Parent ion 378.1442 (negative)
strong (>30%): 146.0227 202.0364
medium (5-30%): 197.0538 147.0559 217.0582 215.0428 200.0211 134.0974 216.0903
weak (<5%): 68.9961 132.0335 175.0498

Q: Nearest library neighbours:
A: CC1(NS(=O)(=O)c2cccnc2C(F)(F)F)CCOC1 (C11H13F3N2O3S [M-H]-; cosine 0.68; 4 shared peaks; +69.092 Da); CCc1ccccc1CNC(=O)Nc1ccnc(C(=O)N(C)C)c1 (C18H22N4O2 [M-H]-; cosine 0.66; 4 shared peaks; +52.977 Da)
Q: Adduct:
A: [M-H]-
Q: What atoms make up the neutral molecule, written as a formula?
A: C19H20F3N3O2
Q: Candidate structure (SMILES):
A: Cc1cc(C)c(NC(=O)CN(C)C(=O)c2ccc(C(F)(F)F)nc2)c(C)c1
Q: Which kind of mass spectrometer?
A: Bruker timsTOF Pro 2
Q: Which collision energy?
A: 40 eV
Q: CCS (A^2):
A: 189.2
